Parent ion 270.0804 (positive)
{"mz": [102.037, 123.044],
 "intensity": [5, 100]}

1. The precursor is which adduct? [M+H]+
2. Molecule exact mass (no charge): 269.0722
3. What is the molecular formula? C12H15NO4S
4. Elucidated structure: Cc1cc(C(=O)NC2(C(=O)O)CCSC2)c(C)o1
5. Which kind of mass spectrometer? Orbitrap ID-X
6. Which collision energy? NCE 20
